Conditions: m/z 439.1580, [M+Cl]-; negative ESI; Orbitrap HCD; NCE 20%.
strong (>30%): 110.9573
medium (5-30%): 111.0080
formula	C20H28N4O3S
groups	amide; sulfonamide; benzene ring; pyrazole
smiles	Cn1cc(S(=O)(=O)N2CCCN(C(=O)c3ccc(C(C)(C)C)cc3)CC2)cn1
